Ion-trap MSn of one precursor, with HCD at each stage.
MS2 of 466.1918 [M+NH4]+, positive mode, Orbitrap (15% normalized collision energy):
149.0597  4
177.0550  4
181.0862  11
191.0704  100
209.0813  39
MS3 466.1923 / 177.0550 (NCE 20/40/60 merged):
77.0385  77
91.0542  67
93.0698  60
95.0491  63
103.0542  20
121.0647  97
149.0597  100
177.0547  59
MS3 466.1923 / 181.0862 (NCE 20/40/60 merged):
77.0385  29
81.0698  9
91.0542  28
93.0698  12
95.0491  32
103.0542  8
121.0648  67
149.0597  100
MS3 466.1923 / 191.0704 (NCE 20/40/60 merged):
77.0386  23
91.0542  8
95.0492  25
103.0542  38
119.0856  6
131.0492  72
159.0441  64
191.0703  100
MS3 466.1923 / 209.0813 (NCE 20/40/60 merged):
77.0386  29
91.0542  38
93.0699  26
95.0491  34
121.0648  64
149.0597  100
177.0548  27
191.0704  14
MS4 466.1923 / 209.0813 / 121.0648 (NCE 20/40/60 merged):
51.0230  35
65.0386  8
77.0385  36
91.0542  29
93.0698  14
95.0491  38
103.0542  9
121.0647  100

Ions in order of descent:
C19H32NO12+, minus C9H23NO9 gives C10H9O3+
C19H32NO12+, minus C9H19NO9 gives C10H13O3+
C19H32NO12+, minus C8H21NO9 gives C11H11O3+
C19H32NO12+, minus C8H19NO8 gives C11H13O4+, minus C3H4O3 gives C8H9O+
FORMULA	C19H28O12
CLASS	Prenol lipids / Terpene glycosides
NP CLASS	Terpenoids; Monoterpenoids
SMILES	COC(=O)C1=COC(OC2OC(CO)C(O)C(O)C2O)C2C1C(O)CC2(C)OC(C)=O
NAME	8-O-Acetyl shanzhiside methyl ester
